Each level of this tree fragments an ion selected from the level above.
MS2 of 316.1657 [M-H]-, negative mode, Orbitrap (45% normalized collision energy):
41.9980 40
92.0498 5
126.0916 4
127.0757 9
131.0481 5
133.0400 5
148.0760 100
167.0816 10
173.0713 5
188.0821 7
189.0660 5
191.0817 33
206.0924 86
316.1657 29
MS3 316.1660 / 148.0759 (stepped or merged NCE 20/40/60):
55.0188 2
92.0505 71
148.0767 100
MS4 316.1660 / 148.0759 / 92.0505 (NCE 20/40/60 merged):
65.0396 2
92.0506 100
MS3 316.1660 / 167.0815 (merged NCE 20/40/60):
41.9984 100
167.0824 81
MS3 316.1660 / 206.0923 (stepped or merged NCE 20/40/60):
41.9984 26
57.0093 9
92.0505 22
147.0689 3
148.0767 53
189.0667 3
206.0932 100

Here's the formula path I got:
C17H22N3O3-, minus C8H12N2O2 gives C9H10NO-, minus C3H4O gives C6H6N-
C17H22N3O3-, minus C9H11NO gives C8H11N2O2-
C17H22N3O3-, minus C7H10O gives C10H12N3O2-
{"formula": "C17H23N3O3", "smiles": "N(C(=O)CC)c1ccc(C(=O)NNC(=O)C2CCCCC2)cc1"}
